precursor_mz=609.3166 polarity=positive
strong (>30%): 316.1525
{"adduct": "[2M+Na]+", "formula": "C16H23NO4", "precursor_ion": "C32H46N2NaO8+", "fragments": "316.1525 C16H23NNaO4+", "instrument": "Bruker timsTOF Pro 2", "collision_energy": "stepped 20/40/60 eV", "ccs": "249.6"}
